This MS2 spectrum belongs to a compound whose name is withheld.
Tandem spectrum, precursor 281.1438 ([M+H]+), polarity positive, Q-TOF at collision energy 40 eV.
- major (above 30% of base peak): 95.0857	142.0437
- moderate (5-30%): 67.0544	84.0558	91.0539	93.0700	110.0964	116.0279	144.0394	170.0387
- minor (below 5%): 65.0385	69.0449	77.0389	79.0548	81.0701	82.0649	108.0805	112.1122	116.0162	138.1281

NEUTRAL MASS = 280.1358
PRECURSOR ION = C13H21N4OS+
FRAGMENTS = 170.0387 C6H8N3OS+, 142.0437 C5H8N3S+, 95.0857 C7H11+
FORMULA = C13H20N4OS
RDBE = 6
GROUPS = amide, thioether
SMILES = CC(Sc1nncn1C)C(=O)NCC1(C2CC2)CC1
NAME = N-({[1,1'-bi(cyclopropane)]-1-yl}methyl)-2-[(4-methyl-4H-1,2,4-triazol-3-yl)sulfanyl]propanamide
